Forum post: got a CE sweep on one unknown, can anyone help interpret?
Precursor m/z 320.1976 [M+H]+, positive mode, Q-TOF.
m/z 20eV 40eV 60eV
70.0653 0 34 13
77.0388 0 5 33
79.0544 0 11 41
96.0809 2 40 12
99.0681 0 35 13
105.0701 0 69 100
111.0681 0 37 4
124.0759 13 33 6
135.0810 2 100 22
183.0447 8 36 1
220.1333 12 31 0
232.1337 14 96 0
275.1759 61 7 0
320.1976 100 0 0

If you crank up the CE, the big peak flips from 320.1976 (C17H26N3O3+) to 105.0701 (C8H9+).
Q: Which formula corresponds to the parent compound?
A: C17H25N3O3
Q: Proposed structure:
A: Cc1cc(C)cc(OCC(=O)N2CCCN(CC(N)=O)CC2)c1
